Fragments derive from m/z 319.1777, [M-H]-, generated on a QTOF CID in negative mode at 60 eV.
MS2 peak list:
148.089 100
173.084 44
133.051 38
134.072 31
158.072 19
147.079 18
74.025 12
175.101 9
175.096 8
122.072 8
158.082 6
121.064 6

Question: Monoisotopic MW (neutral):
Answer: 320.1848
Question: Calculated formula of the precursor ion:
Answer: C16H23N4O3-
Question: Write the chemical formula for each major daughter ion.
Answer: 173.084 C9H9N4-, 148.089 C8H10N3-, 133.051 C6H5N4-
Question: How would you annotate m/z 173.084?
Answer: C9H9N4-
Question: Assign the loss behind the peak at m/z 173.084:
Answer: C7H14O3
Question: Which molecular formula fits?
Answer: C16H24N4O3
Question: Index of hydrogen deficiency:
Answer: 7
Question: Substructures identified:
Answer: amide; methoxy; pyrrolidine
Question: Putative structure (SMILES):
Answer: COC1CC(c2nc(C3CC3)n[nH]2)N(C(=O)COCC2CC2)C1
